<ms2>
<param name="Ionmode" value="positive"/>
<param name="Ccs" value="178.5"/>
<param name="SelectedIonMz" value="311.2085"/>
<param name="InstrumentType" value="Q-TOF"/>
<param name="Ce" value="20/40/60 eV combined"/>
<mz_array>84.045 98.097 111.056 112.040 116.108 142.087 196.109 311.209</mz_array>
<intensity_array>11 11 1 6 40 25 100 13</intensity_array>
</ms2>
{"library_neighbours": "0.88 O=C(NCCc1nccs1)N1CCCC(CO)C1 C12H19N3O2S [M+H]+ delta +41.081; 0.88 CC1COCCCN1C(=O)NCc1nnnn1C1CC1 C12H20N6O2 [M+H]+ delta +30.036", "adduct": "[M+H]+", "candidate_formulas": "C15H26N4O3 (+2.4 ppm), C13H28F2N4S (+3.1 ppm), C9H27N8O2P (+5.7 ppm), C14H30O7 (+6.7 ppm); 13 CHNOPSFCl formulas within 10 ppm", "formula": "C15H26N4O3", "precursor_ion": "C15H27N4O3+", "fragments": "196.109 C9H14N3O2+, 142.087 C7H12NO2+, 116.108 C6H14NO+", "smiles": "CC1CN(C(=O)NCCCc2nc(C(C)C)no2)CC(C)O1"}
